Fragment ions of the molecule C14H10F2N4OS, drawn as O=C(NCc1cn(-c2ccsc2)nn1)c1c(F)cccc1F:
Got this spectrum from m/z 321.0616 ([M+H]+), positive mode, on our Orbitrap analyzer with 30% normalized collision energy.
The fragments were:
| m/z | rel. int. |
|---|---|
| 109.0106 | 633 |
| 136.0215 | 999 |
| 141.0145 | 192 |
| 154.0320 | 52 |
| 158.0411 | 108 |
| 194.0412 | 80 |
| 321.0615 | 29 |
